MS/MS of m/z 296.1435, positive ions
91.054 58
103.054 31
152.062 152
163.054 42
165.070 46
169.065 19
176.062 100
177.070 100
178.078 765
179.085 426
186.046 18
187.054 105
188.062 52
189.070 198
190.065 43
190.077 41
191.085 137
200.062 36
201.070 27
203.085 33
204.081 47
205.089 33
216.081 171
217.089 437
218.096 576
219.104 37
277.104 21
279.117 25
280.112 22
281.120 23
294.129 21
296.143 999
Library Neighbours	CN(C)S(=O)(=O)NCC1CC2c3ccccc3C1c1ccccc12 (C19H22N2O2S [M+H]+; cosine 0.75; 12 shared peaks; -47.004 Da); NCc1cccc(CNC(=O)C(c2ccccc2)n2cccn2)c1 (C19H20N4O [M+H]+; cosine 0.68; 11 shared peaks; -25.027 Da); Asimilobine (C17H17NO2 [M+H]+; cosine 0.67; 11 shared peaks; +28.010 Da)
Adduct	[M+H-H2O]+
Formula	C22H19NO
Neutral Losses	C6H6 (benzene) to 218.096
Rdbe	14
Smiles	OC(Cc1c[nH]c2ccccc12)(c1ccccc1)c1ccccc1
Instrument	Orbitrap ID-X, MSn scans merged into one pseudo-MS2
Collision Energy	merged NCE 20/40/45/60
